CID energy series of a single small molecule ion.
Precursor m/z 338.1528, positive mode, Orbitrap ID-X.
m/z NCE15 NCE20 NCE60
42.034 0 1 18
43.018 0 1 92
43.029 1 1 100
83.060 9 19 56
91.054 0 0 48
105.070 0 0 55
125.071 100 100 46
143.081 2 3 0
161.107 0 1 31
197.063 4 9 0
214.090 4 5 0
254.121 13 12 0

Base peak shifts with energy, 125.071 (C6H9N2O+) first, then 43.029 (CH3N2+) at the top of the ramp.
Adduct: [M+H]+
Fragments: 254.121 C13H20NO2S+; 125.071 C6H9N2O+; 83.060 C4H7N2+; 43.029 CH3N2+
Formula: C16H23N3O3S
Smiles: N(C(C)(C)c1noc(C)n1)S(=O)(=O)c1ccc(C(C)(C)C)cc1
